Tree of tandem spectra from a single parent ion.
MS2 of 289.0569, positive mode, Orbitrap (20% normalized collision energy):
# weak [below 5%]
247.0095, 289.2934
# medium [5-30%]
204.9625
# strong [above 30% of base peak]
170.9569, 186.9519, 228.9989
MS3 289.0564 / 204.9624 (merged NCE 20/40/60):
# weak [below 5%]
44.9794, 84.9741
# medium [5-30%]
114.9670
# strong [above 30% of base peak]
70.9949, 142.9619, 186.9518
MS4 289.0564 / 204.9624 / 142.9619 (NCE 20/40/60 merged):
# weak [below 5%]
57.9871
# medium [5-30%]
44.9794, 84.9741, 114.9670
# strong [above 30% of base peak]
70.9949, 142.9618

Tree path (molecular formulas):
C12H17O4S2+, minus C6H12 gives C6H5O4S2+, minus CH2O3 gives C5H3OS2+
Question: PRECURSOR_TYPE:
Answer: [M+H]+
Question: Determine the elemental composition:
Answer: C12H16O4S2
Question: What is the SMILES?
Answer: CC(C)OC(=O)C(C(=O)OC(C)C)=C1SC=CS1
Question: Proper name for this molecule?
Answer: malotilate
